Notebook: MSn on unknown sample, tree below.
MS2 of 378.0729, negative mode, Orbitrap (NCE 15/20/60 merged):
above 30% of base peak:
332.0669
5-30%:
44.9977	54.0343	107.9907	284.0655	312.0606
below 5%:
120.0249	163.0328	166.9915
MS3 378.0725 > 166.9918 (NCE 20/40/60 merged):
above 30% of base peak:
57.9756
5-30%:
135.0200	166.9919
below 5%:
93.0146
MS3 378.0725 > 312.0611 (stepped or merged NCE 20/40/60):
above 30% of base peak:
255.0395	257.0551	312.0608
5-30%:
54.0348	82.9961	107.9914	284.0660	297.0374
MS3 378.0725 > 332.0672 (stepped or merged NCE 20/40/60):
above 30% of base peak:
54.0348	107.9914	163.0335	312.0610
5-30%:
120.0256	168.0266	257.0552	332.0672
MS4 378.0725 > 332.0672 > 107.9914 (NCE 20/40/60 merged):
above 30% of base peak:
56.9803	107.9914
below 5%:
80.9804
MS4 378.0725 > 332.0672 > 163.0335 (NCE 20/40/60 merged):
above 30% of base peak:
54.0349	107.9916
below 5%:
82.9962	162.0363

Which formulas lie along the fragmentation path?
C17H14F2N3O3S- -(CH3FO2)-> C16H11FN3OS-
C17H14F2N3O3S- -(CH2O2)-> C16H12F2N3OS- -(C8H5F2NO)-> C8H7N2S-
Question: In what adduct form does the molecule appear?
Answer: [M+HCOO]-
Question: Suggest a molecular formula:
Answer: C16H13F2N3OS
Question: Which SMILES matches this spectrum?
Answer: Cn1nc(-c2cccs2)cc1C(=O)NCc1ccc(F)cc1F
